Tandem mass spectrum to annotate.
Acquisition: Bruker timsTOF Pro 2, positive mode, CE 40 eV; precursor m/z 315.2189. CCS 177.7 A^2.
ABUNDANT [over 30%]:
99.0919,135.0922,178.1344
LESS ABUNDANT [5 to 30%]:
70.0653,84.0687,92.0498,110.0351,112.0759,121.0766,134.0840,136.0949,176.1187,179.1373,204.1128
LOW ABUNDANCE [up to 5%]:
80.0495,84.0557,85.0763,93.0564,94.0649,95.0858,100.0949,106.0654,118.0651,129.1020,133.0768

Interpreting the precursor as [M+H]+ gives M = 315.2189 - 1.0073, i.e. 314.2116 Da.
Elemental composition C18H26N4O (+3.1 ppm, RDBE 8), picked from 13 formulas within 10 ppm.
Interpretation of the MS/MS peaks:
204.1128 C11H14N3O+, loss of C7H13N
178.1344 C10H16N3+, loss of C8H11NO
176.1187 C10H14N3+, loss of C8H13NO
135.0922 C8H11N2+, loss of C10H16N2O
134.0840 C8H10N2+, loss of C10H17N2O
121.0766 C7H9N2+, loss of C11H18N2O
112.0759 C6H10NO+, loss of C12H17N3
99.0919 C5H11N2+, loss of C13H16N2O
92.0498 C6H6N+, loss of C12H21N3O
Record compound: N-[2-(cyclopent-1-en-1-yl)ethyl]-4-[(pyridin-2-yl)methyl]piperazine-1-carboxamide [C18H26N4O] O=C(NCCC1=CCCC1)N1CCN(Cc2ccccn2)CC1
